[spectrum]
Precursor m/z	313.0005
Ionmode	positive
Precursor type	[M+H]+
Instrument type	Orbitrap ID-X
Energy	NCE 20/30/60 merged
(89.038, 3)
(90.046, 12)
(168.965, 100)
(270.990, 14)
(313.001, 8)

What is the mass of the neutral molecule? 311.9932
What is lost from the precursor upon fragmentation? C2H2O (ketene) to 270.990
Which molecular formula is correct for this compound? C12H13BrN2OS
Present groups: amide, thioether, benzene ring, aryl bromide
Canonical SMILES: CC(=O)N1CCN=C1SCc1ccc(Br)cc1
